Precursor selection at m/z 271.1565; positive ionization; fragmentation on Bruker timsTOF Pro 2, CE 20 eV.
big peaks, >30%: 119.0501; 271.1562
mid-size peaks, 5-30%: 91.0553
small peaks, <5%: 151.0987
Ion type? [M+H]+. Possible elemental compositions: C9H20F2N4O3 (-4.2 ppm), C15H18N4O (+4.3 ppm), C11H23FO6 (+5.0 ppm), C15H26S2 (+6.0 ppm), C12H22N4OS (-8.2 ppm); 14 CHNOPSFCl formulas within 10 ppm. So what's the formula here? C15H18N4O. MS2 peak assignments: 119.0501 C8H7O+, 91.0553 C7H7+. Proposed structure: Cc1nc(C2CCN(C(=O)c3ccccc3C)C2)n[nH]1.
